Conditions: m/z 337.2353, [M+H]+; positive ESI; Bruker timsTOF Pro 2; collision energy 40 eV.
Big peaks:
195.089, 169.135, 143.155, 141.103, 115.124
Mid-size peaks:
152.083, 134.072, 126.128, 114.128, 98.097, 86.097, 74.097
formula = C16H28N6O2
groups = tertiary amine, urea, pyrrolidine
smiles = N1(C(=O)NCc2nnc(C3CCCO3)[nH]2)CCC(N(CC)CC)C1
